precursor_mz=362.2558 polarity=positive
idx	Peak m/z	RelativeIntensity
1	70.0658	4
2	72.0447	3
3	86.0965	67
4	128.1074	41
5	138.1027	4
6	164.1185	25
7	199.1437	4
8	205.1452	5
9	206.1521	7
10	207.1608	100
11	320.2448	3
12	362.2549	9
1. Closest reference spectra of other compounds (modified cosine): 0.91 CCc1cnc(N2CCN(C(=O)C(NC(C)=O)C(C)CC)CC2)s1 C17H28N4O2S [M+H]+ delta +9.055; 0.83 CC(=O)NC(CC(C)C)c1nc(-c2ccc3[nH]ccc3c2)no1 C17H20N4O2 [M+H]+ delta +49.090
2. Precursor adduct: [M+H]+
3. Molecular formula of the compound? C19H31N5O2
4. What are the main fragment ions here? 207.1608 C11H19N4+, 128.1074 C7H14NO+, 86.0965 C5H12N+
5. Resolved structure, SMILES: CCC(C)C(NC(C)=O)C(=O)N1CCn2c(C3CCCC3)nnc2C1C
6. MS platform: Bruker timsTOF Pro 2
7. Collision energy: 40 eV
8. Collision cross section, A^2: 189.2
